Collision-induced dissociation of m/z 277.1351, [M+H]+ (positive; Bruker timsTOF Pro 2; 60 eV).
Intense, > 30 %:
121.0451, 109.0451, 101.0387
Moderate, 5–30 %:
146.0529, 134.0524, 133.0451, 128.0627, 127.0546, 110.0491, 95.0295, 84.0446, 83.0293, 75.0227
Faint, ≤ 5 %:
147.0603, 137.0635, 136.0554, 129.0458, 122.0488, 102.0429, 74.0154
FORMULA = C15H17FN2O2
SMILES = O=C1CCC(C(=O)NCC2(c3ccc(F)cc3)CC2)N1
